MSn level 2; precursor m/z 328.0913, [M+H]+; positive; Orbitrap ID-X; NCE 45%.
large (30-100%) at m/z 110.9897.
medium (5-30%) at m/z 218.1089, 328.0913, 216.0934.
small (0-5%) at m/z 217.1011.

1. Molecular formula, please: C17H14FN3OS
2. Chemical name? 2-(2-FLUOROPHENYL)-8-(THIOPHENE-3-CARBONYL)-5H,6H,7H,8H-IMIDAZO[1,2-A]PYRIMIDINE
3. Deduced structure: O=C(c1ccsc1)N1CCCn2cc(-c3ccccc3F)nc21
